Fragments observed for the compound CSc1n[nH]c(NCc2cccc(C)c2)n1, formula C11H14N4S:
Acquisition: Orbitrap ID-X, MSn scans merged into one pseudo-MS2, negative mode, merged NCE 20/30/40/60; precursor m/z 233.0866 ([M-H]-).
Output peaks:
+++ (above 30% of base peak): [57.975,128.016 [C3H4N4S-],233.086 [C11H13N4S-]]
++ (5-30%): [112.993 [C2HN4S-],218.063 [C10H10N4S-]]
